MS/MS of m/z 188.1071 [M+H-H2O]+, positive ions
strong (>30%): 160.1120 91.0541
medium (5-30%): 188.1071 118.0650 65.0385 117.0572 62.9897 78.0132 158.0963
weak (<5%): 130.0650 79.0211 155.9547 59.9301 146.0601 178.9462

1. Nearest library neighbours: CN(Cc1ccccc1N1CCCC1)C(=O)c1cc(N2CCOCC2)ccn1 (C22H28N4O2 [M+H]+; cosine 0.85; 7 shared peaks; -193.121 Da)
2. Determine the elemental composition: C12H15NO2
3. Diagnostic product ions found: 91.0541 = benzyl/tropylium
4. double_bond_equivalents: 6
5. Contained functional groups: carboxylic acid, aniline nitrogen, benzene ring, pyrrolidine
6. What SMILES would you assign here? c1(N2CCCC2)ccccc1CC(=O)O
7. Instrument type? Orbitrap ID-X, MSn scans merged into one pseudo-MS2
8. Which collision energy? stepped or merged NCE 20/30/40/60
